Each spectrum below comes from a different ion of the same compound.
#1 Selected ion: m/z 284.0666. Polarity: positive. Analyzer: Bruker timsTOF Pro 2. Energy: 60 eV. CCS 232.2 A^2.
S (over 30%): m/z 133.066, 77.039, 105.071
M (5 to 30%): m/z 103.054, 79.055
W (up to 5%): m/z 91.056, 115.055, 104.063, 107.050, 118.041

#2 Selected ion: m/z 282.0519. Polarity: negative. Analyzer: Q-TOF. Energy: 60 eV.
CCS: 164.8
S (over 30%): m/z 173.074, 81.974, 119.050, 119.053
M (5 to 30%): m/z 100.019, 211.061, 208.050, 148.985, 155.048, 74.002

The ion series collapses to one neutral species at 283.0593 from 284.0666 as [M+H]+; 283.0592 from 282.0519 as [M-H]-.
FORMULA: C12H11F2N3OS
FRAGMENTS: from the [M-H]- precursor, 119.050 C8H7O-, 100.019 C7H2N-
SMILES: O1CCc2cc(CNc3nnc(C(F)F)s3)ccc21
